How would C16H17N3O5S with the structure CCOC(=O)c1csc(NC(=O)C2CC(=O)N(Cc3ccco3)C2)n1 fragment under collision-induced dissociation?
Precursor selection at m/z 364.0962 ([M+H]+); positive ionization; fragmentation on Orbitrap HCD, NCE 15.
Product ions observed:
#m/z, Abundance, Annotation
81.0334, 999, C5H5O+
192.0655, 165, C10H10NO3+
255.0433, 152, C10H11N2O4S+
268.0386, 23, C10H10N3O4S+
296.0702, 492, C12H14N3O4S+
364.0962, 190, C16H18N3O5S+
